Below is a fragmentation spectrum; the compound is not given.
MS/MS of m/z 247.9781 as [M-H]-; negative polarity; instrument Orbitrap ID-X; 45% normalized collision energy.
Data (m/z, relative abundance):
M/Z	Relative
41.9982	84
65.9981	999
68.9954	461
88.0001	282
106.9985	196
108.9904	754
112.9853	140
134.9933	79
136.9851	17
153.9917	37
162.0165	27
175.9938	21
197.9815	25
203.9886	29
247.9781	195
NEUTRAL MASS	248.9861
FORMULA	C6HF6NO3
SMILES	O=C(O)c1c(C(F)(F)F)noc1C(F)(F)F
